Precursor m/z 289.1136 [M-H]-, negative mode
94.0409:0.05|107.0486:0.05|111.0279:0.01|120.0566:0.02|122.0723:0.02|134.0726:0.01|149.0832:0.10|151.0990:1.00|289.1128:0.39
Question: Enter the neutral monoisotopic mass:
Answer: 290.1201
Question: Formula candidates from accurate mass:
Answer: C14H18N4OS (+2.6 ppm), C12H20FN2O3P (+4.5 ppm), C10H18N4O6 (-6.1 ppm), C15H19N2O2P (+8.5 ppm); 29 CHNOPSFCl formulas within 10 ppm
Question: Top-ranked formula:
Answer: C14H18N4OS
Question: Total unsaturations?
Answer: 8
Question: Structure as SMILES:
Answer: O=C(CCc1cccs1)N1CCC(c2nnc[nH]2)CC1
Question: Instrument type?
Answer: Bruker timsTOF Pro 2
Question: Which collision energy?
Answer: stepped 20/40/60 eV
Question: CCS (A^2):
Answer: 176.1
